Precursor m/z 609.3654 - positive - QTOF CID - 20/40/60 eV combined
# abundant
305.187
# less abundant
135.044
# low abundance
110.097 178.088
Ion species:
[2M+H]+
Q: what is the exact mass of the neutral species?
304.1787
What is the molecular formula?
C17H24N2O3
Report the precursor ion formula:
C34H49N4O6+
Tentative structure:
CCN1CCC2OCCN(C(=O)c3cccc(CO)c3)C2C1
